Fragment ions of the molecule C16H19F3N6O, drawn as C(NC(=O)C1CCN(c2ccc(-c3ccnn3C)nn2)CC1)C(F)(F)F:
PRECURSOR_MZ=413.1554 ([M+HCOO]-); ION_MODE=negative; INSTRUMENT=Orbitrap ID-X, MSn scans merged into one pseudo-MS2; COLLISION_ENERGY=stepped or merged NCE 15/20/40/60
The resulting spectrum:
#1 ion 44.9978: 6.3
#2 ion 68.9956: 7.0 <CF3->
#3 ion 78.0160: 3.7 <C2H2F2N->
#4 ion 92.0504: 3.7 <C6H6N->
#5 ion 131.0488: 6.3
#6 ion 174.0782: 67.6 <C8H8N5->
#7 ion 192.0640: 2.1 <C8H9F3NO->
#8 ion 242.1410: 3.0 <C13H16N5->
#9 ion 268.1203: 12.0 <C14H14N5O->
#10 ion 367.1498: 100.0 <C16H18F3N6O->
